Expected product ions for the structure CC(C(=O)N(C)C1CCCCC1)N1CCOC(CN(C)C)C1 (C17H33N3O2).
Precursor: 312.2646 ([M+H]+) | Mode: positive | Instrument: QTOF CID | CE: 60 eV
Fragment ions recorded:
<pre>
(72.082,16)
(80.050,18)
(82.066,25)
(84.082,51)
(86.061,11)
(86.097,77)
(96.081,12)
(98.061,26)
(98.097,69)
(100.077,38)
(108.081,19)
(126.092,100)
</pre>
CCS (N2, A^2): 175.4
